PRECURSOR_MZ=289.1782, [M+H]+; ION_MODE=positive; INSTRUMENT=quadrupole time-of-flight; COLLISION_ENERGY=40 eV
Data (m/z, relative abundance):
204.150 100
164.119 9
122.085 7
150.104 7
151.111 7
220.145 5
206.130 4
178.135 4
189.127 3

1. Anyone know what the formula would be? C14H20N6O
2. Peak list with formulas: 220.145 C12H18N3O+, 204.150 C12H18N3+, 164.119 C9H14N3+, 150.104 C8H12N3+, 122.085 C7H10N2+
3. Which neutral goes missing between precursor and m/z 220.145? C2H3N3
4. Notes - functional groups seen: alcohol, pyrrolidine, pyrimidine
5. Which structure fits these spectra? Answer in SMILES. CC(C)c1nccc(N2CCC(O)(Cn3ccnn3)C2)n1
6. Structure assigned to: 1-[2-(propan-2-yl)pyrimidin-4-yl]-3-[(1H-1,2,3-triazol-1-yl)methyl]pyrrolidin-3-ol
